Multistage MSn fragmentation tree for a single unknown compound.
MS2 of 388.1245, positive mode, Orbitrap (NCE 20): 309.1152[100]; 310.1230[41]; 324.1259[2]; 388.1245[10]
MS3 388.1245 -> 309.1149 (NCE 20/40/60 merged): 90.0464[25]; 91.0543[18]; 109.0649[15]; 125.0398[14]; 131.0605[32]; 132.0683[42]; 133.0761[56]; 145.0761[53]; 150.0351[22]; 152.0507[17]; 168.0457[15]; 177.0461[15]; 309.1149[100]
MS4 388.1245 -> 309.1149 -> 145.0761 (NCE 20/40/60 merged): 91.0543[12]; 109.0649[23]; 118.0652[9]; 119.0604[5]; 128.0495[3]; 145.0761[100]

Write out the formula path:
C18H19FN5O2S+ -(CH5NOS)-> C17H14FN4O+
Q: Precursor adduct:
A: [M+H]+
Q: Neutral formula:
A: C18H18FN5O2S
Q: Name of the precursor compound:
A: Atuveciclib
Q: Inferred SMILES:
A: COc1cc(F)ccc1-c1ncnc(Nc2cccc(CS(C)(=N)=O)c2)n1
